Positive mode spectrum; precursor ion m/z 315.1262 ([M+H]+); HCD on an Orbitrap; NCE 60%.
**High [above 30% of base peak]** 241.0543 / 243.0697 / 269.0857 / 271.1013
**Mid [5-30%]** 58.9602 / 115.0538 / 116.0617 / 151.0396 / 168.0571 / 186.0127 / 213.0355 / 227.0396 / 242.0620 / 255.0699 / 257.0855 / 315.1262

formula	C16H18N4OS
smiles	N#Cc1sc2nc(N3CCOCC3)c3c(c2c1N)CCCC3
